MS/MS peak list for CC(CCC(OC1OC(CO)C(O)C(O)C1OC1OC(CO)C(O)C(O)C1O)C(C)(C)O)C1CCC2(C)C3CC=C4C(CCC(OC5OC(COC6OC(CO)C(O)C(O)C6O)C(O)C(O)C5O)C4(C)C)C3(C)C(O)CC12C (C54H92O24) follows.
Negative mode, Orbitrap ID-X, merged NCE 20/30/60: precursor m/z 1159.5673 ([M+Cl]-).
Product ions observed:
```
[71.0134:100] = C3H3O2-
[73.0292:47] = C3H5O2-
[85.0290:63] = C4H5O2-
[101.0241:85] = C4H5O3-
[113.0244:47] = C5H5O3-
```
